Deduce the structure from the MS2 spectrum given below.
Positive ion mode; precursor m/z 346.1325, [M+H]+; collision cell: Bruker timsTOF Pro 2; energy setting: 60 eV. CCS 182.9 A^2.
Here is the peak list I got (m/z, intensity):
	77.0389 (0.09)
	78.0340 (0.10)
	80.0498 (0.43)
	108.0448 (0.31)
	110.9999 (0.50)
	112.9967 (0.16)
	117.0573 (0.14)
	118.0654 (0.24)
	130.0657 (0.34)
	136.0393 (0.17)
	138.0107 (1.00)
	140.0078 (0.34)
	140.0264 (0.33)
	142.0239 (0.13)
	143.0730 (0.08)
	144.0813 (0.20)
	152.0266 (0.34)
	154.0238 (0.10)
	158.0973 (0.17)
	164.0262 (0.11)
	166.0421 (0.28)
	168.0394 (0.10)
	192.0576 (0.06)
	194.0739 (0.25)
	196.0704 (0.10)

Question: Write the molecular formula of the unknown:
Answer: C18H20ClN3O2
Question: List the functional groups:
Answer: amide; aniline nitrogen; benzene ring; pyridine; piperidine; aryl chloride
Question: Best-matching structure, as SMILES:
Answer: Cn1ccc(C(=O)NC2CCCN(c3ccccc3Cl)C2)cc1=O
